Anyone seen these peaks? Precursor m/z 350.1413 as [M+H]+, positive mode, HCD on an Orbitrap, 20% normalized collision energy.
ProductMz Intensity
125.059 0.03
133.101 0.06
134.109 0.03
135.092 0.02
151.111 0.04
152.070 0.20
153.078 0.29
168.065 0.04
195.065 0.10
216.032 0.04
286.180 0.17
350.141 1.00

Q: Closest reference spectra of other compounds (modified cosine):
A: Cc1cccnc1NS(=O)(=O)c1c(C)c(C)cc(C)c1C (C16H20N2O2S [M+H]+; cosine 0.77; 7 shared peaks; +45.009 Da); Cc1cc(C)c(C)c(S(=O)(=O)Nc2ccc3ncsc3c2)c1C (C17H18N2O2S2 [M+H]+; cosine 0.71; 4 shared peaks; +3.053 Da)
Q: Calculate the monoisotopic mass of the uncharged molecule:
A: 349.1348
Q: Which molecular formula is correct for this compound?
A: C18H23NO4S
Q: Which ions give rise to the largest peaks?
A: 153.078 C8H11NO2+, 152.070 C8H10NO2+, 133.101 C10H13+
Q: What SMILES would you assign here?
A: COc1cc(NS(=O)(=O)c2c(C)c(C)cc(C)c2C)cc(OC)c1
